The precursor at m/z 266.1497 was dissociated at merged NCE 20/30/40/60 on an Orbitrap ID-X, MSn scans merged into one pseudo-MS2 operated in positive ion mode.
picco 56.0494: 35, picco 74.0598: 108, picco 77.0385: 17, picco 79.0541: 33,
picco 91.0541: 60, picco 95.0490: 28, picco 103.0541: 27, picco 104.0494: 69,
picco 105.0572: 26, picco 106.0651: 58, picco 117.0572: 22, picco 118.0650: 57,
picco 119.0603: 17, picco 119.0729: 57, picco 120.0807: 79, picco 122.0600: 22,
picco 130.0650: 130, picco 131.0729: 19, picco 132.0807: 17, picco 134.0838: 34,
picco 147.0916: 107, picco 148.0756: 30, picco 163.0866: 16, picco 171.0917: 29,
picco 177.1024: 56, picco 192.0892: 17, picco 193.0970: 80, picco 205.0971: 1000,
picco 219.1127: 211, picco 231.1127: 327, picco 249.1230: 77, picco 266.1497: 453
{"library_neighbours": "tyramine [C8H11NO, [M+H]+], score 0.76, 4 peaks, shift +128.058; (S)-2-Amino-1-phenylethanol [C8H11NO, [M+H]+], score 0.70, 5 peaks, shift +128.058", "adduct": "[M+H]+", "candidate_formulas": "C11H21F2N3S (0.0 ppm), C13H19N3O3 (-0.8 ppm), C8H20ClN7O (+2.4 ppm), C7H20N7O2P (+3.1 ppm)", "formula": "C13H19N3O3", "name": "4-[4-[[(2S)-3-amino-2-hydroxypropyl]amino]phenyl]morpholin-3-one", "smiles": "NCC(O)CNc1ccc(N2CCOCC2=O)cc1"}
